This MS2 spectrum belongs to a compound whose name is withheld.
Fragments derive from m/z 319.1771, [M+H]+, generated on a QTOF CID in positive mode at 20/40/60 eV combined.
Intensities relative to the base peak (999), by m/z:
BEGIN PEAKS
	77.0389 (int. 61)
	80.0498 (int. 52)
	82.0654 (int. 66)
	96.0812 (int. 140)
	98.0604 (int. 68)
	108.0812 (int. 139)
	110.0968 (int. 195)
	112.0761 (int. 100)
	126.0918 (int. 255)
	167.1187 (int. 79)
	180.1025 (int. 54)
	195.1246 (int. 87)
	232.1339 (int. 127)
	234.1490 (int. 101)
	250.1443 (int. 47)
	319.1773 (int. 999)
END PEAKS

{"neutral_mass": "318.1692", "precursor_ion": "C16H23N4O3+", "diagnostic_ions": "77.0389 = phenyl", "formula": "C16H22N4O3", "groups": "alcohol, methoxy, tertiary amine, benzene ring, pyrrolidine", "smiles": "COc1ccccc1OCCN1CCC(O)(Cn2ccnn2)C1"}
